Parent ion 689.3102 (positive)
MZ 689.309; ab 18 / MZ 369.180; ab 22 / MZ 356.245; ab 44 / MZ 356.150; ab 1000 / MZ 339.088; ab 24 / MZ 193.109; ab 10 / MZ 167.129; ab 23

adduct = [2M+Na]+
formula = C16H20FN5O2
groups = amide, aniline nitrogen, benzene ring, aryl fluoride
smiles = c12ccc(F)cc1N(C(=O)Cn1ncn(C)c1=O)CCN2CCC
instrument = Bruker timsTOF Pro 2
collision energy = stepped 20/40/60 eV
ccs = 242.8
